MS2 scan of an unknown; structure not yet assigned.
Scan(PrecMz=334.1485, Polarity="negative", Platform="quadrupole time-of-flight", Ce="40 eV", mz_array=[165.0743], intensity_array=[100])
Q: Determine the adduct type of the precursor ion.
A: [M-H]-
Q: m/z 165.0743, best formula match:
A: C10H13S-
Q: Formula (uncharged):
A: C18H25NO3S
Q: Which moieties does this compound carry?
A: carboxylic acid, amide, thiophene
Q: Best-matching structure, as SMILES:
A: O=C(O)CC1CCC(NC(=O)c2csc(C3CCCCC3)c2)C1
